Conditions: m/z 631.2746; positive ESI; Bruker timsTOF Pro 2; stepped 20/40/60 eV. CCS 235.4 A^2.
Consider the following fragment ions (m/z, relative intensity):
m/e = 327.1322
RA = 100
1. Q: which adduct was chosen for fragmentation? [2M+Na]+
2. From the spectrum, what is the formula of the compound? C16H20N2O4
3. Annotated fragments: 327.1322 C16H20N2NaO4+
